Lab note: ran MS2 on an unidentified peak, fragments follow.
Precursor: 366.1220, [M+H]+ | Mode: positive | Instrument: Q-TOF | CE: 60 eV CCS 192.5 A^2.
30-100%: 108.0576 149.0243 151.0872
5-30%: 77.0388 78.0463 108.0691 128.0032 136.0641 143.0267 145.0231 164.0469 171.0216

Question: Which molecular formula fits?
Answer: C17H20ClN3O4
Question: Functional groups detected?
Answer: carboxylic acid; amide; methoxy; benzene ring; pyrazole; aryl chloride
Question: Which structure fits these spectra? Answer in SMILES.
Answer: c1c(C(=O)NC(C(=O)O)c2ccc(OC)c(Cl)c2)nn(C)c1C(C)C
